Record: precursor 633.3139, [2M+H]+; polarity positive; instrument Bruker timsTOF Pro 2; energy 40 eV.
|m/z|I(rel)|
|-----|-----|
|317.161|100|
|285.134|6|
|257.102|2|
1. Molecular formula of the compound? C16H20N4O3
